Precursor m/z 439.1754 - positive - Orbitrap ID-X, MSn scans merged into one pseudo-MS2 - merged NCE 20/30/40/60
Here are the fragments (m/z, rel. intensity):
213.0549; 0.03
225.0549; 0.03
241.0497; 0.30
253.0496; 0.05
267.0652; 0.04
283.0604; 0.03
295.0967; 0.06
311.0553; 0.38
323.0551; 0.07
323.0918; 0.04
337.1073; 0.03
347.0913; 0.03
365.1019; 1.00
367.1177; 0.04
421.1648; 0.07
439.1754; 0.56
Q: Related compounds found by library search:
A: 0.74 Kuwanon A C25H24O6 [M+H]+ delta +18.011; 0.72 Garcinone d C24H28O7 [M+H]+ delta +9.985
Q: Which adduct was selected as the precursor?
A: [M+H]+
Q: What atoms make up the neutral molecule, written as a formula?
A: C25H26O7
Q: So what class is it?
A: Flavones
Q: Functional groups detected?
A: phenol, alcohol, benzene ring, prenyl
Q: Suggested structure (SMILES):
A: Oc1cc(O)c(CC(O)C(=C)C)c2oc(-c3ccc(O)cc3O)c(CC=C(C)C)c(=O)c12
